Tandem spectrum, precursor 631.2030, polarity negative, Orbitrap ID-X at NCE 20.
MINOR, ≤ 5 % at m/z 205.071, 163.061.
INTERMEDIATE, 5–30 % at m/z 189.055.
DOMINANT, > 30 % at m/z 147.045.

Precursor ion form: [M+HCOO]-. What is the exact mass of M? 586.2050. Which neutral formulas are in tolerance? C24H27FN10O7 (0.0 ppm), C30H34O12 (-0.4 ppm), C26H39ClN4O5S2 (-0.4 ppm), C30H36FN2O5PS (-3.2 ppm), C24H38ClF3N4O3S2 (+3.8 ppm); 355 CHNOPSFCl formulas within 5 ppm. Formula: C30H34O12. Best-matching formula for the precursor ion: C31H35O14-. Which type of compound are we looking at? Phenylpropanoids and polyketides > Cinnamic acids and derivatives > Cinnamic acid esters. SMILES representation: CC1OC(OCC2OC(OC(=O)C=Cc3ccccc3)C(O)C(O)C2O)C(O)C(OC(=O)C=Cc2ccccc2)C1O.
